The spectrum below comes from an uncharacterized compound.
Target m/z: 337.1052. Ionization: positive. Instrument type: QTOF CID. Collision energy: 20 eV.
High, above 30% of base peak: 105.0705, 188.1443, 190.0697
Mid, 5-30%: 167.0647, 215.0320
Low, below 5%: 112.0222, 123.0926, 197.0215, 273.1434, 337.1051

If [M+H]+ is correct, the neutral compound is 337.1052 - 1.0073 = 336.0979 Da.
Candidates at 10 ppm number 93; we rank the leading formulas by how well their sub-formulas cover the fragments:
C16H20N2O2S2 +3.9 ppm, 100%
C13H19ClF2N4S -2.3 ppm, 98%
C13H21FN2O3S2 +0.5 ppm, 77%
C15H20Cl2F2N2 +2.3 ppm, 72%
Taking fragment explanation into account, C16H20N2O2S2 ranks highest (+3.9 ppm; RDBE 8).
Product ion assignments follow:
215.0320 C8H11N2OS2+, loss of C8H10O
190.0697 C11H12NS+, loss of C5H9NO2S
167.0647 C8H11N2S+, loss of C8H10O2S
105.0705 C8H9+, loss of C8H12N2O2S2
Interpreted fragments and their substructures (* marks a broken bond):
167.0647 *N1CCCCC1c1nccs1
105.0705 *Cc1ccccc1C
Verdict: Cc1ccccc1CS(=O)(=O)N1CCCCC1c1nccs1 (formula C16H20N2O2S2).
